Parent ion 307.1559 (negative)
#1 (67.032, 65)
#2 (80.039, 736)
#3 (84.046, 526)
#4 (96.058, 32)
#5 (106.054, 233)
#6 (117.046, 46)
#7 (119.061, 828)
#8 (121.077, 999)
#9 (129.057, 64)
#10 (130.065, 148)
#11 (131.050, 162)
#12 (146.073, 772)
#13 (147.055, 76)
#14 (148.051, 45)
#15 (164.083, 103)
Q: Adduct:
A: [M-H]-
Q: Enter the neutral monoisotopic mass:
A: 308.1637
Q: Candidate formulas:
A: C8H18F2N10O (-0.4 ppm), C18H20N4O (-1.7 ppm), C15H26F2O2S (+3.3 ppm), C17H25ClN2O (-7.7 ppm); 22 CHNOPSFCl formulas within 10 ppm
Q: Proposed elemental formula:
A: C18H20N4O
Q: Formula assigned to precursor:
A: C18H19N4O-
Q: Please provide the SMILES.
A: Cc1cc2cc(CNC(=O)C3CCn4cncc4C3)ccc2[nH]1
Q: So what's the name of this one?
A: N-[(2-methyl-1H-indol-5-yl)methyl]-5H,6H,7H,8H-imidazo[1,5-a]pyridine-7-carboxamide
Q: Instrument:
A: Bruker timsTOF Pro 2
Q: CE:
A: 60 eV
Q: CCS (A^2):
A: 183.8
